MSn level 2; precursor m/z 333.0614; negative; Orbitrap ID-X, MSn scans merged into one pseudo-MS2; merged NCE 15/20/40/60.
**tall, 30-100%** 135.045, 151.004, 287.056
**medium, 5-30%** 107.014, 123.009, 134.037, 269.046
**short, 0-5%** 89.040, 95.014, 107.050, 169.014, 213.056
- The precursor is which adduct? [M+HCOO]-
- Which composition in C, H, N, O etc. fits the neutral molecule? C15H12O6
- Natural-product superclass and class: Shikimates and Phenylpropanoids / Flavonoids / Flavanones
- Name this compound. Isookanin
- Deduced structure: O=C1CC(c2ccc(O)c(O)c2)Oc2c1ccc(O)c2O
- Occurs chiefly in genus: Acacia
